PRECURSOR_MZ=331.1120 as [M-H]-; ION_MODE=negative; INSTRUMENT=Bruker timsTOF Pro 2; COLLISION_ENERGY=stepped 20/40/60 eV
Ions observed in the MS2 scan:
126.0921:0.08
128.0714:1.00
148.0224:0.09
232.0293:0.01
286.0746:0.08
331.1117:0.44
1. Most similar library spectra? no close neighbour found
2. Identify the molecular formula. C17H20N2O3S
3. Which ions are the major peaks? 286.0746 C15H14N2O2S-; 148.0224 C8H6NS-; 128.0714 C6H10NO2-; 126.0921 C7H12NO-
4. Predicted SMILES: O=C(O)C1CCCCN1C(=O)CCCc1nc2ccccc2s1
